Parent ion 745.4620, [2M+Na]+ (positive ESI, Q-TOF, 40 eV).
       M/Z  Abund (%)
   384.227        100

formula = C20H31N3O3
precursor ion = C40H62N6NaO6+
